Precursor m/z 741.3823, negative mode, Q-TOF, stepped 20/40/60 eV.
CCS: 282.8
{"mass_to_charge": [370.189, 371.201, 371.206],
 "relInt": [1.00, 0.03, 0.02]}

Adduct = [2M-H]-
Formula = C19H25N5O3
